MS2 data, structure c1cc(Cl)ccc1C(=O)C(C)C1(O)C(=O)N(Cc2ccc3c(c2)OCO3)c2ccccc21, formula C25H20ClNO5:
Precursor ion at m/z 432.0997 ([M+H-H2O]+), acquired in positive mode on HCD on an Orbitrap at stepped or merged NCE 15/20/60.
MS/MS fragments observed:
++ 5-30%	135.0436	273.0312
+++ 30-100%	138.9941
